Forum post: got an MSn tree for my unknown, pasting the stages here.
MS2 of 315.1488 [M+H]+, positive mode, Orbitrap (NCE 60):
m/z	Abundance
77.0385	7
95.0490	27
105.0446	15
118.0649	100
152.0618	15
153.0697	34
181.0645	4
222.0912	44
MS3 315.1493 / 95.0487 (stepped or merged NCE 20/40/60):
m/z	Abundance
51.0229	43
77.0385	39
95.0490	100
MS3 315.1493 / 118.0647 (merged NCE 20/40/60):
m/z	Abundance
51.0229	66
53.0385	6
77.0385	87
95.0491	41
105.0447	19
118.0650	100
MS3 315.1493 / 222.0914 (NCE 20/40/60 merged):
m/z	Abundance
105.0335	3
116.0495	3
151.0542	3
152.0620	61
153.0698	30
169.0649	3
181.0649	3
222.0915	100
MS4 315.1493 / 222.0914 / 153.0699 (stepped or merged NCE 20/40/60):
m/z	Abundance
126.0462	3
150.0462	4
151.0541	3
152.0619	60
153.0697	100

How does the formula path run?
C21H19N2O+, minus C13H11NO gives C8H8N+
C21H19N2O+, minus C6H7N gives C15H12NO+, minus C3H3NO gives C12H9+
FORMULA	C21H18N2O
SMILES	CC1=Nc2ccccc2C(O)(c2ccccc2)N1c1ccccc1
